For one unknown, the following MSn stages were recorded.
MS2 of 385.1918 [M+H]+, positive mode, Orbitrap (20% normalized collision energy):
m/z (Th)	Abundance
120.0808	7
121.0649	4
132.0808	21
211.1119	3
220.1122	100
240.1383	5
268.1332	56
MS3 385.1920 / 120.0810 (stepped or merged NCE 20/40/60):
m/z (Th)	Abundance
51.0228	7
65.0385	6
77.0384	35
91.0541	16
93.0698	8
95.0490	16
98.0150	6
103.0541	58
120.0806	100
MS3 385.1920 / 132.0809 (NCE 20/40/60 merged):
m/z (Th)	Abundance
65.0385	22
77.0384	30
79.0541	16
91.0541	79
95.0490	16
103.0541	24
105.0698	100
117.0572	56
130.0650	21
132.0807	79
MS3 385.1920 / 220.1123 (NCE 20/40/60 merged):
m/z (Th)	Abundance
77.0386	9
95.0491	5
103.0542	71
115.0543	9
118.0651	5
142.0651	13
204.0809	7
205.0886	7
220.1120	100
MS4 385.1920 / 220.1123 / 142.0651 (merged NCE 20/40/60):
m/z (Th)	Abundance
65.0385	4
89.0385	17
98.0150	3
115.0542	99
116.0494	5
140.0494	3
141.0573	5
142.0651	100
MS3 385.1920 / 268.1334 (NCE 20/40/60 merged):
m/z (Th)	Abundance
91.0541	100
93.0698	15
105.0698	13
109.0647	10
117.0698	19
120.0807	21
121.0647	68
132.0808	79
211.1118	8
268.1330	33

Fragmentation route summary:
C25H25N2O2+, minus C17H15NO2 gives C8H10N+
C25H25N2O2+, minus C16H15NO2 gives C9H10N+
C25H25N2O2+, minus C9H11NO2 gives C16H14N+, minus C6H6 gives C10H8N+
C25H25N2O2+, minus C8H7N gives C17H18NO2+
- What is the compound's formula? C25H24N2O2
- Structural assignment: Cc1ccccc1OCC(=O)NCC(c1ccccc1)c1c[nH]c2ccccc12
